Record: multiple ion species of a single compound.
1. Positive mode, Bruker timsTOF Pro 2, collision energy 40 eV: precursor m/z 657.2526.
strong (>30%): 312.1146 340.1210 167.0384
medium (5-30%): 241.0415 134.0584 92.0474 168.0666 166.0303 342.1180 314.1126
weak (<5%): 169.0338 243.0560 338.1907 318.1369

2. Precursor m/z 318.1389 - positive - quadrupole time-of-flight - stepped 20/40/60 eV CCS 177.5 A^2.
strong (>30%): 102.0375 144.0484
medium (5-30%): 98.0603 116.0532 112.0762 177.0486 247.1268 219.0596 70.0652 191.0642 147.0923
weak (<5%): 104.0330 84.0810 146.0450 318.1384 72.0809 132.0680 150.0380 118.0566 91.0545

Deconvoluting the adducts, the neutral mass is 317.1317 from 657.2526 as [2M+Na]+; 317.1316 from 318.1389 as [M+H]+.
{"formula": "C15H19N5OS", "fragments": "from the [2M+Na]+ precursor, 340.1210 C15H19N5NaOS+, 166.0303 C6H9NNaOS+, 134.0584 C6H9NNaO+, 92.0474 C4H7NNa+", "smiles": "Cc1ccc(-n2nnnc2SCC(=O)N2CCCC2)cc1C"}
